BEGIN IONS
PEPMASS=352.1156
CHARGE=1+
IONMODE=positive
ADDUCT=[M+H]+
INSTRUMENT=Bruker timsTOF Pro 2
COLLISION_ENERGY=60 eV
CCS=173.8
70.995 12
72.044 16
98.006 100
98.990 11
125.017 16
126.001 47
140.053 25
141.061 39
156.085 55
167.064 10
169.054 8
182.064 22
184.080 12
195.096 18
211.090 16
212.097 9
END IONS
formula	C16H21N3O2S2
smiles	CC(C)(C)c1csc(C2CN(C(=O)Cc3cncs3)CCO2)n1
